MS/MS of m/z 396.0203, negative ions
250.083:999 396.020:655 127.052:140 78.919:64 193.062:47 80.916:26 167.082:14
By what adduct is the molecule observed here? [M-H]-. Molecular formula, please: C15H16BrN3O5. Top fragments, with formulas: 250.083 C11H12N3O4-; 193.062 C9H9N2O3-; 127.052 C5H7N2O2-; 78.919 Br-. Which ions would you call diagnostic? 78.919 = bromide. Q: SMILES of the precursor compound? CC(NC(=O)CNC(=O)c1ccc(Br)o1)C(=O)NCc1ccco1. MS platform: Bruker timsTOF Pro 2. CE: 20 eV. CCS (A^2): 181.9.
